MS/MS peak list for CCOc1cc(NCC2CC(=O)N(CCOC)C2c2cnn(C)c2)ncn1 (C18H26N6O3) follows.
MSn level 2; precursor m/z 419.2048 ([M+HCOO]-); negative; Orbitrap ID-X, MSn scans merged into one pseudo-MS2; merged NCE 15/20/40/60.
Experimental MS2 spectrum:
373.199(316) | 222.125(54) | 138.067(156) | 122.036(26) |
121.077(71) | 110.036(108) | 109.028(58) | 44.998(999)
